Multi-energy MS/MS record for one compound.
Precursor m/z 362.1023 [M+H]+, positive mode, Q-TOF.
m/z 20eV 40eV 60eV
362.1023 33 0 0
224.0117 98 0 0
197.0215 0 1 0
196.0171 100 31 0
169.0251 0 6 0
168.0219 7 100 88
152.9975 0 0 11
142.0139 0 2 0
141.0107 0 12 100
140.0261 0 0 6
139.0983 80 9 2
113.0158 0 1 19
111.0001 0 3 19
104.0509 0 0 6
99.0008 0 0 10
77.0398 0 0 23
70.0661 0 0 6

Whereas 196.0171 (C9H7ClNO2+) is the most intense fragment under gentle conditions, 141.0107 (C7H6ClO+) prevails under harsh ones.
fragments	224.0117 C10H7ClNO3+, 196.0171 C9H7ClNO2+, 168.0219 C8H7ClNO+, 141.0107 C7H6ClO+, 139.0983 C6H11N4+, 113.0158 C6H6Cl+, 111.0001 C6H4Cl+, 77.0398 C6H5+
formula	C16H16ClN5O3
smiles	O=C(CN1C(=O)COc2ccc(Cl)cc21)N1CCC(n2cncn2)C1
